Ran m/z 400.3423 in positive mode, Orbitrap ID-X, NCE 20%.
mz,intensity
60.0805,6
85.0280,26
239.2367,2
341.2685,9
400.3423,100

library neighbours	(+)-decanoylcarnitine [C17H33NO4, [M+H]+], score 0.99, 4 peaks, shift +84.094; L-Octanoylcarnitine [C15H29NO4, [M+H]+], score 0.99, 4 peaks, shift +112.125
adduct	[M]+
formula	C23H46NO4+
precursor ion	C23H46NO4+
fragments	341.2685 C20H37O4+; 85.0280 C4H5O2+; 60.0805 C3H10N+
class	Fatty acid esters
np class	Fatty acids > Fatty esters
smiles	CCCCCCCCCCCCCCCC(=O)OC(CC(=O)O)C[N+](C)(C)C
name	Palmitoylcarnitine
